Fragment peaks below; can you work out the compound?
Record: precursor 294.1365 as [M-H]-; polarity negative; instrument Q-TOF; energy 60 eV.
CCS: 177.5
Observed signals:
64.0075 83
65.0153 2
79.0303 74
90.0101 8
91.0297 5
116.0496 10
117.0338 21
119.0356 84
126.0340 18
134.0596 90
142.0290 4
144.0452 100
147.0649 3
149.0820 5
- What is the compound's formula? C16H17N5O
- Please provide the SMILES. C1c2ccccc2C1C(=O)Nc1n[nH]c2c1c(CC)nn2C
